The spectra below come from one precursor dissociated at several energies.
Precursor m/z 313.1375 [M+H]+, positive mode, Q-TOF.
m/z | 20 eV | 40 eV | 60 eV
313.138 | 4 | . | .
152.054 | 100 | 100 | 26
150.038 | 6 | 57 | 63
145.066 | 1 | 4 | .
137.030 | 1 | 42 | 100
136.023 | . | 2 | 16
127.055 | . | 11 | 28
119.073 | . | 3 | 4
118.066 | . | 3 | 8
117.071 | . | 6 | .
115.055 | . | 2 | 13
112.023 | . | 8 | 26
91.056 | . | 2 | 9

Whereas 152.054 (C8H10NS+) is the most intense fragment under gentle conditions, 137.030 (C7H7NS+) prevails under harsh ones.
FRAGMENTS: 152.054 C8H10NS+, 150.038 C8H8NS+, 137.030 C7H7NS+, 136.023 C7H6NS+, 127.055 C10H7+, 115.055 C9H7+, 112.023 C5H6NS+
FORMULA: C18H20N2OS
SMILES: Cc1cnc(C(NC(=O)C2CC2c2ccccc2)C2CC2)s1
